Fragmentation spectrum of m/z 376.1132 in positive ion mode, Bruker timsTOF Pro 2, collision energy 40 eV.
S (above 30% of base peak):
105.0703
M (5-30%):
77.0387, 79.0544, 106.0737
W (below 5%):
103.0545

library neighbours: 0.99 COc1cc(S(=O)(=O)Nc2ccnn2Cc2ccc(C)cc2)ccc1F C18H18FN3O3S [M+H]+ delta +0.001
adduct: [M+H]+
candidate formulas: C11H18FN9OS2 (-0.1 ppm), C18H18FN3O3S (+1.7 ppm), C10H19F6N3O3S (+2.1 ppm); 121 CHNOPSFCl formulas within 10 ppm
formula: C18H18FN3O3S
fragments: 105.0703 C8H9+; 103.0545 C8H7+; 79.0544 C6H7+; 77.0387 C6H5+
diagnostic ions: 77.0387 = phenyl
name: 4-fluoro-3-methoxy-N-{1-[(3-methylphenyl)methyl]-1H-pyrazol-5-yl}benzene-1-sulfonamide
smiles: COc1cc(S(=O)(=O)Nc2ccnn2Cc2cccc(C)c2)ccc1F
